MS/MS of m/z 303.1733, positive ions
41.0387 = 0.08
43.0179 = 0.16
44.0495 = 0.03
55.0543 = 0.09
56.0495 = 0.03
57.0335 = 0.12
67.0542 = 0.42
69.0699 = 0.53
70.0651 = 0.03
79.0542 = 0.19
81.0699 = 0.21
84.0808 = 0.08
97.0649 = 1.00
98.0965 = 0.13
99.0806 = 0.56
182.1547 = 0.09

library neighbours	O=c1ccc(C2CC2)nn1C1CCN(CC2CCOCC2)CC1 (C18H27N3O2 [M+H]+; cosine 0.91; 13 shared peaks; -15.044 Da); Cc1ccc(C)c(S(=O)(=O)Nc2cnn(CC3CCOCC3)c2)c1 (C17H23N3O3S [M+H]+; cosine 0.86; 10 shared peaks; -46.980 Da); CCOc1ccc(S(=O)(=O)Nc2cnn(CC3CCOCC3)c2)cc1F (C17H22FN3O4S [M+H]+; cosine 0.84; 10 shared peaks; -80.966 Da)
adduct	[M+H]+
formula	C14H26N2O3S
fragments	99.0806 C6H11O+, 98.0965 C6H12N+, 97.0649 C6H9O+, 81.0699 C6H9+, 79.0542 C6H7+, 69.0699 C5H9+, 67.0542 C5H7+, 43.0179 C2H3O+
smiles	O=S(=O)(NC1CCN(CC2CCOCC2)CC1)C1CC1
instrument	Orbitrap ID-X
collision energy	60% (normalized)
